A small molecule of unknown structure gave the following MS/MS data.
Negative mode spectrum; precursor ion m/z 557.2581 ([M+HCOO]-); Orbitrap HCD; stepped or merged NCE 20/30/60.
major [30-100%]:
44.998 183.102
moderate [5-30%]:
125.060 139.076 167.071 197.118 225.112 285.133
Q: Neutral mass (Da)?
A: 512.2621
Q: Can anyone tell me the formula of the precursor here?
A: C27H41O12-
Q: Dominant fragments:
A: 225.112 C12H17O4-; 183.102 C10H15O3-; 44.998 CHO2-
Q: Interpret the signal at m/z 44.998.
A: CHO2-
Q: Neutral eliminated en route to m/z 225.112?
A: C15H24O8
Q: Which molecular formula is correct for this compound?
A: C26H40O10
Q: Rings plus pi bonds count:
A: 7
Q: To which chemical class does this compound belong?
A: Lipids and lipid-like molecules > Saccharolipids
Q: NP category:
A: Terpenoids; Sesquiterpenoids; Germacrane sesquiterpenoids
Q: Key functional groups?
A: ester, alcohol, glycoside
Q: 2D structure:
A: CC(C)(O)C1CC=C(C(=O)OCC2OC(OC(=O)C3=CCC(C(C)(C)O)CC3)C(O)C(O)C2O)CC1
Q: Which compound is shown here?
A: Cuniloside B
